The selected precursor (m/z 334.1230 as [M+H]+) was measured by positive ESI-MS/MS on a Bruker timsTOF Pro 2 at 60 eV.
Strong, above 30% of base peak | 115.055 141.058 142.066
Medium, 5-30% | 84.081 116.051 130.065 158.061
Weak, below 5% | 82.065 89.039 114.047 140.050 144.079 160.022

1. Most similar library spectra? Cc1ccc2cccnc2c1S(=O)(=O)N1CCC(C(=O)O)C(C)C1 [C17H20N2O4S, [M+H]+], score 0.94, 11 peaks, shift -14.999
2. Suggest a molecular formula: C16H19N3O3S
3. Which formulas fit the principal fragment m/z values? 160.022 C9H6NS+, 142.066 C10H8N+, 130.065 C9H8N+, 84.081 C5H10N+
4. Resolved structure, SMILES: Cc1ccc2cccnc2c1S(=O)(=O)N1CCCC(C(N)=O)C1
